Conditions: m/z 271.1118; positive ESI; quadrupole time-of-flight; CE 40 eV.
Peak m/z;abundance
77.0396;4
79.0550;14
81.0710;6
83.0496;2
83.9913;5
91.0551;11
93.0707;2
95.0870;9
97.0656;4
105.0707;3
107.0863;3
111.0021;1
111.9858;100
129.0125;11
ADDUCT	[M+H]+
FORMULA	C12H18N2O3S
FRAGMENTS	129.0125 C4H5N2OS+; 111.9858 C4H2NOS+; 79.0550 C6H7+
SMILES	O=C(NC(CCO)C1CCOCC1)c1cscn1
